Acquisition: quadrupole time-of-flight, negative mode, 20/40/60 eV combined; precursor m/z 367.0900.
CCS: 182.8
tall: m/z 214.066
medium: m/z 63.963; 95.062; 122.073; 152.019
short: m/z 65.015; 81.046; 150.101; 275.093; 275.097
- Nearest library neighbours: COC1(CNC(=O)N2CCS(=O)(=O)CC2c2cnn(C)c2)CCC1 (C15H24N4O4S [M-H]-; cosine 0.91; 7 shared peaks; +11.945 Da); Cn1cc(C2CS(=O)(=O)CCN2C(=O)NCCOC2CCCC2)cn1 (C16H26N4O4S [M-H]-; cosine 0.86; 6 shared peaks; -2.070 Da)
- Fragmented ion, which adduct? [M-H]-
- Formulas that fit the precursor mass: C20H14F2N2O3 (+0.1 ppm), C17H19Cl2FN4 (+0.5 ppm), C15H20N4O3S2 (-1.1 ppm), C16H23Cl2FO4 (+4.2 ppm), C16H18F2N4S2 (+8.6 ppm); 140 CHNOPSFCl formulas within 10 ppm
- Which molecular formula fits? C15H20N4O3S2
- Formula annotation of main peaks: 214.066 C8H12N3O2S-; 122.073 C6H8N3-; 63.963 O2S-
- Putative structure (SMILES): Cn1cc(C2CS(=O)(=O)CCN2C(=O)NCCc2ccsc2)cn1
